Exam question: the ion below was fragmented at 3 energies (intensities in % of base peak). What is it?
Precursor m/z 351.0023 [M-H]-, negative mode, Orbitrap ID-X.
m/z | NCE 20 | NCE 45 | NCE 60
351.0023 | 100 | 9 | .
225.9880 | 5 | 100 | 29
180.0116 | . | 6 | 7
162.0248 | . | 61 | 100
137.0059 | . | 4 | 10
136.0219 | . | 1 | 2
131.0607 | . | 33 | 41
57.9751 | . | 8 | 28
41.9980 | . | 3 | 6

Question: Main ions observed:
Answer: 225.9880 C8H6N2O2S2-; 57.9751 CNS-
Question: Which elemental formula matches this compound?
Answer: C15H13ClN2O2S2
Question: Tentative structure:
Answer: Cc1ccc2c(c1)NC(SCc1ccccc1Cl)=NS2(=O)=O
